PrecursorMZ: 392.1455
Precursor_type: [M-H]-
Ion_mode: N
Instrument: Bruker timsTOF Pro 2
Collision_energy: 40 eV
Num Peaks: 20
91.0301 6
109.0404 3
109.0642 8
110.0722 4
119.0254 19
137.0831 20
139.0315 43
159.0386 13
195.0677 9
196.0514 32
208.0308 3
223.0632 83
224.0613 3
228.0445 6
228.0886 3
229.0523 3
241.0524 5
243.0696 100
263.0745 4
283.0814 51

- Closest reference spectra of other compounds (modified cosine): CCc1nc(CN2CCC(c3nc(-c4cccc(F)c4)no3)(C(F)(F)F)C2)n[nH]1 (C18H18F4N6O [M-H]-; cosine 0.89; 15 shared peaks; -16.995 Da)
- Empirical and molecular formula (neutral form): C17H18F3N7O
- Which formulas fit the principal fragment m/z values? 283.0814 C12H10F3N4O-; 243.0696 C12H8FN4O-; 196.0514 C11H6N3O-
- Structure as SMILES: CCc1nc(CN2CCC(c3nc(-c4ccncc4)no3)(C(F)(F)F)C2)n[nH]1
